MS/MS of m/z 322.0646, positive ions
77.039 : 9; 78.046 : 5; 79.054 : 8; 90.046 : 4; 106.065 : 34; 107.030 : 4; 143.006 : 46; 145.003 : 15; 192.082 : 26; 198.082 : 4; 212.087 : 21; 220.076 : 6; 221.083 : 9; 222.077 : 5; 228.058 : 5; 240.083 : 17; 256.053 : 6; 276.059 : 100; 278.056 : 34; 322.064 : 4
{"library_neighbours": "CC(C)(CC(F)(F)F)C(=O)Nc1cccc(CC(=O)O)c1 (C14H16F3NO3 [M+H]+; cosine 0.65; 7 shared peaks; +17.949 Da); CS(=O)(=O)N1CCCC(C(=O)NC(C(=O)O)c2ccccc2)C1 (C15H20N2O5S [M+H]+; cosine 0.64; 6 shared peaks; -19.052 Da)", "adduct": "[M+H]+", "candidate_formulas": "C9H13ClFN7OS (-0.5 ppm), C9H19Cl2FN3O2P (-0.9 ppm), C16H13ClFNO3 (+1.6 ppm), C14H9F6NO (-4.7 ppm), C10H15ClF3NO5 (-5.5 ppm); 77 CHNOPSFCl formulas within 10 ppm", "formula": "C16H13ClFNO3", "precursor_ion": "C16H14ClFNO3+", "fragments": "276.059 C15H12ClFNO+; 240.083 C15H11FNO+; 221.083 C15H11NO+; 212.087 C14H11FN+; 143.006 C7H5ClF+; 106.065 C7H8N+; 79.054 C6H7+; 77.039 C6H5+", "smiles": "O=C(O)Cc1cccc(NC(=O)Cc2c(F)cccc2Cl)c1", "instrument": "Bruker timsTOF Pro 2", "collision_energy": "20/40/60 eV combined", "ccs": "168.6"}
